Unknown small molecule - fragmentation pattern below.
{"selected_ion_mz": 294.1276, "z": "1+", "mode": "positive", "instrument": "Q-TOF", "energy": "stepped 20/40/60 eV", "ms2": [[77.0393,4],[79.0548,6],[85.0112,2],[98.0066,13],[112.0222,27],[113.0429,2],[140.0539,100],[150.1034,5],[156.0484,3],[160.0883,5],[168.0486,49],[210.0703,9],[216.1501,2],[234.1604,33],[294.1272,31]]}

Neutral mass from [M+H]+: 294.1276 - 1.0073 = 293.1203 Da.
Only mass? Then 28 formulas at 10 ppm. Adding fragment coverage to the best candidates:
C14H19N3O2S +1.8 ppm, 100%
C11H20FN3O3S -2.1 ppm, 97%
C12H24NO3PS -3.8 ppm, 97%
C11H17F2N3O4 +5.5 ppm, 86%
Of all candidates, C14H19N3O2S explains the product ions best (+1.8 ppm, RDBE 7).
Which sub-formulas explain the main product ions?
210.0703 C9H12N3OS+, loss of C5H8O
168.0486 C8H10NOS+, loss of C6H10N2O
140.0539 C7H10NS+, loss of C7H10N2O2
112.0222 C5H6NS+, loss of C9H14N2O2
98.0066 C4H4NS+, loss of C10H16N2O2
These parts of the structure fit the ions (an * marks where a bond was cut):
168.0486 *Cn1c2c(sc1=O)CCCC2
What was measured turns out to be CC(C)(C)c1nc(Cn2c3c(sc2=O)CCCC3)no1, i.e. C14H19N3O2S.
